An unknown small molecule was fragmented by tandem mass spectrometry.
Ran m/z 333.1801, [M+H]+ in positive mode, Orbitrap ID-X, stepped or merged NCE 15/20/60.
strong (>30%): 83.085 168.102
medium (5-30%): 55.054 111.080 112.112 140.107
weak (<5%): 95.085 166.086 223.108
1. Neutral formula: C18H24N2O4
2. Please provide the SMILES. CCOC(=O)c1cccc(NC(=O)CNC(=O)C2CCCCC2)c1
